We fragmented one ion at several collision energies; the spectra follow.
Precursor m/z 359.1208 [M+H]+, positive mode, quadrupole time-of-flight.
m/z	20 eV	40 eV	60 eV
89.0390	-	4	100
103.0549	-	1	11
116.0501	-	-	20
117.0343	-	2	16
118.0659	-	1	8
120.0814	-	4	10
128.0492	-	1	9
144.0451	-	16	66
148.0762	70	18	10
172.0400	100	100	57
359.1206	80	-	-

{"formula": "C19H16F2N2O3", "name": "N-{2-[2-(difluoromethoxy)phenyl]ethyl}-1-oxo-1,2-dihydroisoquinoline-4-carboxamide", "smiles": "FC(F)Oc1ccccc1CCNC(=O)c1c[nH]c(=O)c2ccccc12"}
